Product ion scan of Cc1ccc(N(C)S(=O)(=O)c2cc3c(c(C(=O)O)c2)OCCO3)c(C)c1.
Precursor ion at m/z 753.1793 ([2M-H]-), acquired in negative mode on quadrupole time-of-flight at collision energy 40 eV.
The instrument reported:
198.000  10
198.060  6
199.008  28
332.097  100
